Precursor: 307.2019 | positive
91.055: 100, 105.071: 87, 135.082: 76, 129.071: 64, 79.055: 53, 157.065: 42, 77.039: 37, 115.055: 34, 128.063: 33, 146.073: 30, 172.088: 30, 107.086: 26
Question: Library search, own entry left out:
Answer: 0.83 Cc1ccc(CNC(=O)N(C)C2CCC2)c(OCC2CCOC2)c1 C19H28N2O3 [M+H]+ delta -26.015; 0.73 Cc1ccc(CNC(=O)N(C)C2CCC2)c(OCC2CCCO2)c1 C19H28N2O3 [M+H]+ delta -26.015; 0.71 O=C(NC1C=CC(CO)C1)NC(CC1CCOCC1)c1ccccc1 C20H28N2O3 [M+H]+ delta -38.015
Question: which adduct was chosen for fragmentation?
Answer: [M+H]+
Question: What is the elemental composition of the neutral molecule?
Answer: C17H26N2O3
Question: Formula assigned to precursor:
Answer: C17H27N2O3+
Question: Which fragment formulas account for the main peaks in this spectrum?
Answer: 135.082 C9H11O+; 105.071 C8H9+; 91.055 C7H7+
Question: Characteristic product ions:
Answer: 91.055 = benzyl/tropylium; 77.039 = phenyl
Question: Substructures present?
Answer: urea, benzene ring
Question: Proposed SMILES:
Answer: CCN(C)C(=O)NCc1ccc(C)cc1OCC1CCOC1
Question: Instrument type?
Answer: Bruker timsTOF Pro 2
Question: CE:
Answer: 60 eV
Question: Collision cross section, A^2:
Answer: 171.0
